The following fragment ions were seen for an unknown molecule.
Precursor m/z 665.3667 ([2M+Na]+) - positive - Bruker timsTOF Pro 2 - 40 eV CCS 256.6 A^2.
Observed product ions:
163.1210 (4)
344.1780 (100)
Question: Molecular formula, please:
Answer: C17H27N3OS
Question: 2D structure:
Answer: CC(CNC(=O)N1CCC(N2CCCC2)C1)Cc1cccs1
Question: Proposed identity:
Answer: N-[2-methyl-3-(thiophen-2-yl)propyl]-[1,3'-bipyrrolidine]-1'-carboxamide
